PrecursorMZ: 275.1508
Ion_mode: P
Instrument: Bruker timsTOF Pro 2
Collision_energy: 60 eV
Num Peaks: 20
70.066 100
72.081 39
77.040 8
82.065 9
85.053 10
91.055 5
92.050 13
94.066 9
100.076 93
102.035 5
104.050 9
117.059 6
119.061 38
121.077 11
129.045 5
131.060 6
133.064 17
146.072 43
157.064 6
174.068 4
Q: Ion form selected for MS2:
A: [M+H]+
Q: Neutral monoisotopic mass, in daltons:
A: 274.1430
Q: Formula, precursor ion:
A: C14H19N4O2+
Q: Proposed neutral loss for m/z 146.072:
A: C6H11NO2
Q: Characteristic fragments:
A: 100.076 = methylene-morpholinium, 77.040 = phenyl
Q: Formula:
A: C14H18N4O2
Q: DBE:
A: 8
Q: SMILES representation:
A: Cc1cc2[nH]ncc2cc1NC(=O)C1CN(C)CCO1
